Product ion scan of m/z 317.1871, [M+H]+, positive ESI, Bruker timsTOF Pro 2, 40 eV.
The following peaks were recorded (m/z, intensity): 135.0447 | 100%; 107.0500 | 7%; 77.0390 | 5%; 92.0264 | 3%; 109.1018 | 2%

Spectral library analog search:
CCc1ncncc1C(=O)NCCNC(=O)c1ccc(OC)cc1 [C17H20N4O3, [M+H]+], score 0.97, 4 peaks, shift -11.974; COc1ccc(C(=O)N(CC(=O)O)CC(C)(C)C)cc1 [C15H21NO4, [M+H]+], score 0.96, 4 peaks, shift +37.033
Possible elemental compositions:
C17H29ClO3 (-2.2 ppm), C18H24N2O3 (+3.6 ppm), C8H22F2N8O3 (+4.8 ppm), C18H24F4 (-5.0 ppm), C13H25ClN6O (+6.3 ppm); 25 CHNOPSFCl formulas within 10 ppm
Give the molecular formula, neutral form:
C18H24N2O3
Any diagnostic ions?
135.0447 = methylenedioxybenzyl or methoxybenzoyl; 77.0390 = phenyl
Compound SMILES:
COc1ccc(C(=O)NCC(=O)NCCC2=CCCCC2)cc1
